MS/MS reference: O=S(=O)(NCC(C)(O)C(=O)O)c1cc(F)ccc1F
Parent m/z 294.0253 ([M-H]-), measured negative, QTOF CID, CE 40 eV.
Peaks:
# w up to 5%
93.016; 129.015
# m 5 to 30%
108.026; 113.022 [C6H3F2-]; 171.988 [C6H3FNO2S-]
# s over 30%
77.966 [NO2S-]; 128.032; 191.994
